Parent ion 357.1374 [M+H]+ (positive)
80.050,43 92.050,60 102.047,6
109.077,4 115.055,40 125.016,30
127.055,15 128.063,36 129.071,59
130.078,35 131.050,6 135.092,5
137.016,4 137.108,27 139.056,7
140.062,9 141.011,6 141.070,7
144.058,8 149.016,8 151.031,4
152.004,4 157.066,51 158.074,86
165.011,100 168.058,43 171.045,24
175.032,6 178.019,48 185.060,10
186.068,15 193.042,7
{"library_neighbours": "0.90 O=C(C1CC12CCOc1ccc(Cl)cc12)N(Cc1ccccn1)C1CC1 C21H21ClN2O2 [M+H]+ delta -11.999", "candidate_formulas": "C20H21ClN2O2 (+2.7 ppm), C11H25N4O5PS (+5.0 ppm), C10H21FN6O5S (+6.5 ppm), C23H17FN2O (-6.6 ppm), C13H18ClFN8O (+7.0 ppm); 81 CHNOPSFCl formulas within 10 ppm", "formula": "C20H21ClN2O2", "fragments": "165.011 C9H6ClO+, 129.071 C10H9+, 92.050 C6H6N+", "diagnostic_ions": "125.016 = chlorobenzyl", "groups": "amide, benzene ring, pyridine, aryl chloride", "smiles": "CCN(Cc1ccccn1)C(=O)C1CC12CCOc1ccc(Cl)cc12", "instrument": "Bruker timsTOF Pro 2", "collision_energy": "60 eV", "ccs": "186.5"}
